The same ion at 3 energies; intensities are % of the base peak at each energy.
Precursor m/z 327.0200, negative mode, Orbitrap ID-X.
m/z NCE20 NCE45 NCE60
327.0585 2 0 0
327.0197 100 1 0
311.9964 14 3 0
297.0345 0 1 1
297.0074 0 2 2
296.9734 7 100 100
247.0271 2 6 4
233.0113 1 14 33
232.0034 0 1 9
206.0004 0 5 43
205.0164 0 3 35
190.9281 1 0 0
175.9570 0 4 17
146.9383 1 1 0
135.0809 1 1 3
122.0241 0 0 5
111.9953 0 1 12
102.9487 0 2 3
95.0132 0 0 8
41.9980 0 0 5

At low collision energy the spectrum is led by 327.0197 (C13H12ClN2O4S-); at high energy, 296.9734 (C11H6ClN2O4S-) takes over.
{"adduct": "[M-H]-", "fragments": "311.9964 C12H9ClN2O4S-; 296.9734 C11H6ClN2O4S-; 175.9570 C5H3ClNO2S-; 111.9953 C5H3ClN-", "formula": "C13H13ClN2O4S", "smiles": "COc1ccc(OC)c(NS(=O)(=O)c2ccc(Cl)nc2)c1", "name": "6-chloro-N-(2,5-dimethoxyphenyl)-3-pyridinesulfonamide"}
